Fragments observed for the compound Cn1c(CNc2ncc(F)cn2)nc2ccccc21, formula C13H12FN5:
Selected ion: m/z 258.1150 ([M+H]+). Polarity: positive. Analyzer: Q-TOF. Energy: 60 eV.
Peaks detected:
145.077 (999, C9H9N2+), 103.042 (795), 77.039 (577, C6H5+), 92.050 (343), 128.050 (299, C9H6N+), 129.046 (271, C8H5N2+), 102.034 (258, C7H4N+), 117.058 (251), 104.050 (239), 91.055 (188), 130.051 (165)
Ion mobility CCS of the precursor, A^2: 154.9
